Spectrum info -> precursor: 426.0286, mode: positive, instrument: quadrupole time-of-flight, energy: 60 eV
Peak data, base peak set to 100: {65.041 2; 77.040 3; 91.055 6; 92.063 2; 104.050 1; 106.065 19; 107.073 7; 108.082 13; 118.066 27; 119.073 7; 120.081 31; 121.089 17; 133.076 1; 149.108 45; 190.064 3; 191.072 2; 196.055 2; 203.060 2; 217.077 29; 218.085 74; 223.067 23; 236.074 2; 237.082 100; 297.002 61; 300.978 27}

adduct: [M+H]+
formula: C17H17BrFN3O2S
smiles: Cc1ccc(NS(=O)(=O)c2cc(Br)c(C#N)cc2F)c(CN(C)C)c1
